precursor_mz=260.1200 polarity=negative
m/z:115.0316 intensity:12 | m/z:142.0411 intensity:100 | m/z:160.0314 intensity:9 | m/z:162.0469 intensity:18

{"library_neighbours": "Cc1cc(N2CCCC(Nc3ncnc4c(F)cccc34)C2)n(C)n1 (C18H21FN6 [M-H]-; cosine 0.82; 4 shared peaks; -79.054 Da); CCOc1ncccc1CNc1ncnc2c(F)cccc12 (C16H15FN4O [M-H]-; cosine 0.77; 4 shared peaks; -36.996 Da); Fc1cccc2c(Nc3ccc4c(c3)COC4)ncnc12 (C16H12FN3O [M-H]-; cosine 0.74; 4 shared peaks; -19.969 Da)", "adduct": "[M-H]-", "neutral_mass": "261.1277", "candidate_formulas": "C14H16FN3O (-1.8 ppm), C6H18ClF2N7 (-2.9 ppm), C7H13F2N9 (+4.1 ppm); 11 CHNOPSFCl formulas within 10 ppm", "formula": "C14H16FN3O", "fragments": "162.0469 C8H5FN3-, 160.0314 C8H3FN3-, 142.0411 C8H4N3-", "rdbe": "8", "smiles": "Fc1cccc2c(NCC3CCOCC3)ncnc12", "name": "8-fluoro-N-[(oxan-4-yl)methyl]quinazolin-4-amine", "instrument": "Bruker timsTOF Pro 2", "collision_energy": "60 eV", "ccs": "173.5"}
